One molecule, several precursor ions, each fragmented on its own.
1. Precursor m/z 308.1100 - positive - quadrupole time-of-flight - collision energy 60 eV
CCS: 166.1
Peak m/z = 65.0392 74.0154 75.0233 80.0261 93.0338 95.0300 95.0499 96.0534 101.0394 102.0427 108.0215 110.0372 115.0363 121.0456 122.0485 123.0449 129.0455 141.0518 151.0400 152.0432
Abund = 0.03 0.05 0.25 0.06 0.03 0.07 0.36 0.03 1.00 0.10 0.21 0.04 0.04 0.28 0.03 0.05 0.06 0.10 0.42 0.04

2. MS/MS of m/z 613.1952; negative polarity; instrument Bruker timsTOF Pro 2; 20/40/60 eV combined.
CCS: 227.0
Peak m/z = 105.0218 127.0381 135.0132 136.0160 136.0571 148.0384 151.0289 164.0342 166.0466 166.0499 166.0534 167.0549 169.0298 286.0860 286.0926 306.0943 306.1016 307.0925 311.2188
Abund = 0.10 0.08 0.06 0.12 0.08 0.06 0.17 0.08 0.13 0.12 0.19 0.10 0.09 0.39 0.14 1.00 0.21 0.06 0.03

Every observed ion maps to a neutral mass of 307.1027 from 308.1100 as [M+H]+, 307.1012 from 613.1952 as [2M-H]-.
{"formula": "C16H15F2NO3", "fragments": "from the [M+H]+ precursor, 151.0400 C8H7O3+, 141.0518 C8H7F2+, 80.0261 C5H4O+, 75.0233 C6H3+, 74.0154 C6H2+", "smiles": "COc1ccc(C(=O)NCCc2c(F)cccc2F)c(O)c1"}
